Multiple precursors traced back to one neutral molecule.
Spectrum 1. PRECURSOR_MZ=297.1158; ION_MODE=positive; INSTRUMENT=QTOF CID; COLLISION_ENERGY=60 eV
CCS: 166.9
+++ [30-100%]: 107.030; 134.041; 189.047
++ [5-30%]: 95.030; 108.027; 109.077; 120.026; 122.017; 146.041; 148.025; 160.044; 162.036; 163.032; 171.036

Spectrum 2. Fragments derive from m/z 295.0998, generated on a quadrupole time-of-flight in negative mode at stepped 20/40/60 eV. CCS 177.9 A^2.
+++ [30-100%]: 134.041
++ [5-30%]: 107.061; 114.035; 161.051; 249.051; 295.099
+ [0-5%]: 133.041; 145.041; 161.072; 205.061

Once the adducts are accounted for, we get 296.1085 from 297.1158 as [M+H]+, 296.1071 from 295.0998 as [M-H]-.
- What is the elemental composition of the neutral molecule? C16H13FN4O
- Fragmentation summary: from the [M-H]- precursor, 161.051 C9H6FN2-; 107.061 C6H7N2-
- What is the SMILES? c1ccnc(C)c1NC(=O)c1cc(F)ccc1-n1cccn1
- Name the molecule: 5-fluoro-N-(2-methylpyridin-3-yl)-2-(1H-pyrazol-1-yl)benzamide
